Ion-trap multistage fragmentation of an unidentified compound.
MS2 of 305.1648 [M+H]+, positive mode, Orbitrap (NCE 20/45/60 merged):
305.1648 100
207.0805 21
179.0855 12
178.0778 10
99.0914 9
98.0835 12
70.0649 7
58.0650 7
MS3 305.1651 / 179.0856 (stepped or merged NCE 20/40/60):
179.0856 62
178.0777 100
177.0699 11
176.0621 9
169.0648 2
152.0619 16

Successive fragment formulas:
C20H21N2O+, minus C6H10N2O gives C14H11+
Q: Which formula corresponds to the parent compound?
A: C20H20N2O
Q: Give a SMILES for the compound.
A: CN1CCN(c2cc3ccccc3c(=O)c3ccccc23)CC1
